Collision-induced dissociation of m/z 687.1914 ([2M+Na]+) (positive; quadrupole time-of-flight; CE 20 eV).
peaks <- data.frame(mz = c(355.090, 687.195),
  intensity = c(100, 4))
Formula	C16H16N2O6
Precursor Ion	C32H32N4NaO12+
